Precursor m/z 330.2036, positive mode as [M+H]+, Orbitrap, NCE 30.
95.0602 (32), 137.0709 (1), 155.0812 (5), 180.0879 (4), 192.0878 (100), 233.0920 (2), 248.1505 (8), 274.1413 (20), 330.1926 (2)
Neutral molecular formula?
C16H23N7O
Fragment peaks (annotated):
274.1413 C12H16N7O+; 248.1505 C12H18N5O+; 192.0878 C8H10N5O+; 180.0879 C7H10N5O+; 95.0602 C5H7N2+
Anyone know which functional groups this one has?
methoxy; pyrazole; pyrimidine
Report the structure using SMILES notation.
COc1nc(N(C)Cc2cnn(C)c2)nc2c1cnn2C(C)(C)C
